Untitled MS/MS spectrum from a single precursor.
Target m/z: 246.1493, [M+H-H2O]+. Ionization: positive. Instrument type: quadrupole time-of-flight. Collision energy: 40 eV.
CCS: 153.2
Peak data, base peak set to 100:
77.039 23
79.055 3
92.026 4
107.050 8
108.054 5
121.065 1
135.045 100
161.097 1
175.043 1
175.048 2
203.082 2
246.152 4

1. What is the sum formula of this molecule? C15H21NO3
2. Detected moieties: amide; alcohol; methoxy; benzene ring; piperidine
3. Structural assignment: COc1ccc(C(=O)N2CCCCC2C(C)O)cc1
